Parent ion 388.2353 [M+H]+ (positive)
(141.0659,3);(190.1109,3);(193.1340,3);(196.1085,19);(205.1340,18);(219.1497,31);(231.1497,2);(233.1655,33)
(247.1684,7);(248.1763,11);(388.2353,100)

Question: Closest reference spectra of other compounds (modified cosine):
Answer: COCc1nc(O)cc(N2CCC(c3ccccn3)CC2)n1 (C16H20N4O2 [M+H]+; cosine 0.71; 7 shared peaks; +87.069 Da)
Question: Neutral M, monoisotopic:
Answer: 387.2270
Question: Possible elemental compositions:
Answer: C13H35ClN7O2P (+0.5 ppm), C17H36ClF2N3S (-1.6 ppm), C19H37Cl2F2N (+2.4 ppm), C20H29N5O3 (+2.5 ppm), C12H33N7O5S (+4.2 ppm); 24 CHNOPSFCl formulas within 5 ppm
Question: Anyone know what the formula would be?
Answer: C20H29N5O3
Question: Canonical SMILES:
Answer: c1ccc(OC)c(N2CCN(CCCNc3cc(=O)n(C)c(=O)n3C)CC2)c1
Question: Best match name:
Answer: urapidil
Question: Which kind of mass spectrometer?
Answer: Orbitrap ID-X
Question: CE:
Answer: 20% (normalized)
